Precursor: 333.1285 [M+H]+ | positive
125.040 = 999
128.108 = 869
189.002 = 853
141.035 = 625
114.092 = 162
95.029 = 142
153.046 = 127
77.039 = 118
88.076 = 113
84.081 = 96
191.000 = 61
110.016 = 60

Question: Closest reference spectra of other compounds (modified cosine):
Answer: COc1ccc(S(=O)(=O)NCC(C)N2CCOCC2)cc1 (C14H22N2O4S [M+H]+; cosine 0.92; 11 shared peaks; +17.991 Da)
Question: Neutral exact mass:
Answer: 332.1206
Question: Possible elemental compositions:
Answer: C14H21FN2O4S (+1.9 ppm), C11H26Cl2N4OS (+2.4 ppm), C13H23ClF2O5 (+3.1 ppm); 73 CHNOPSFCl formulas within 10 ppm
Question: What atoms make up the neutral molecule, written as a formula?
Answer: C14H21FN2O4S
Question: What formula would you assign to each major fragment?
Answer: 189.002 C7H6FO3S+; 128.108 C7H14NO+; 125.040 C7H6FO+; 114.092 C6H12NO+; 95.029 C6H4F+
Question: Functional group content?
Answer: methoxy, tertiary amine, sulfonamide, benzene ring, morpholine, aryl fluoride
Question: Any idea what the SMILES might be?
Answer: COc1ccc(S(=O)(=O)NCC(C)N2CCOCC2)cc1F
Question: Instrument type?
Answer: Bruker timsTOF Pro 2
Question: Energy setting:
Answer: 40 eV
Question: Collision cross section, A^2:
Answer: 173.1
